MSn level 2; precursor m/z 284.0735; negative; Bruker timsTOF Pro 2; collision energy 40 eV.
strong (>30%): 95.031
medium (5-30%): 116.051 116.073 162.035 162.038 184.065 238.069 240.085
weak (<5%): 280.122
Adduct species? [M-H]-. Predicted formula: C16H12FNO3. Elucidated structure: O=C(O)c1ccc2c(c1)CCN2C(=O)c1cccc(F)c1.
